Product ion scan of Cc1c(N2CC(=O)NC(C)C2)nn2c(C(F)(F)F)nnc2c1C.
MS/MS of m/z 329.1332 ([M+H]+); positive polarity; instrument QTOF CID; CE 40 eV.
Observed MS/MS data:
70.067 4
84.045 3
85.077 6
90.015 3
107.061 4
113.072 24
121.077 3
149.108 4
169.058 33
170.054 8
179.118 3
190.059 12
197.064 36
217.070 28
232.081 4
244.081 22
252.105 6
258.097 6
272.112 69
329.134 100
CCS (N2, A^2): 171.9
